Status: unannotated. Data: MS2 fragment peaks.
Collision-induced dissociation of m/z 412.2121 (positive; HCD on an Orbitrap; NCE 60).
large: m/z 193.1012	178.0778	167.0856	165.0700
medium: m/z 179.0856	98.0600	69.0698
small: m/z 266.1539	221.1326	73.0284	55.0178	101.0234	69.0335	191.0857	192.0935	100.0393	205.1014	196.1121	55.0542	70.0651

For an [M+H]+ ion, the uncharged species has mass 412.2121 - 1.0073 = 411.2048 Da.
35 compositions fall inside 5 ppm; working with C24H29NO5 (+0.6 ppm; RDBE 11).
Product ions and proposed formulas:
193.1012 C15H13+, loss of C9H17NO5
179.0856 C14H11+, loss of C10H19NO5
178.0778 C14H10+, loss of C10H20NO5
167.0856 C13H11+, loss of C11H19NO5
165.0700 C13H9+, loss of C11H21NO5
Give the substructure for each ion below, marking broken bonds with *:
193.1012 *CC(*)Cc1ccc(-c2ccccc2)cc1
179.0856 *C(*)Cc1ccc(-c2ccccc2)cc1
178.0778 *C(*)Cc1ccc(-c2ccccc2)cc1
167.0856 *Cc1ccc(-c2ccccc2)cc1
Matched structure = Sacubitril, C24H29NO5, CCOC(=O)C(C)CC(Cc1ccc(-c2ccccc2)cc1)NC(=O)CCC(=O)O
Which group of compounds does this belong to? Biphenyls and derivatives
